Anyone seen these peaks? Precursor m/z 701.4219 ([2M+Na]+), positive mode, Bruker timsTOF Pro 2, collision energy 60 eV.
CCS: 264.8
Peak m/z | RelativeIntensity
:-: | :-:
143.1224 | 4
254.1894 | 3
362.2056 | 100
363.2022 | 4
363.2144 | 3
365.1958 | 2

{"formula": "C17H29N3O4", "precursor_ion": "C34H58N6NaO8+"}
